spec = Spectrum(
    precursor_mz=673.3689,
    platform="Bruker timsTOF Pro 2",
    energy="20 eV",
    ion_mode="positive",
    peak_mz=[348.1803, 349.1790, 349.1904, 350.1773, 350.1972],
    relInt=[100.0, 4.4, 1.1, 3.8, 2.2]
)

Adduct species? [2M+Na]+
What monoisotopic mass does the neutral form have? 325.1903
Formula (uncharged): C18H23N5O
Index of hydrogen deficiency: 10
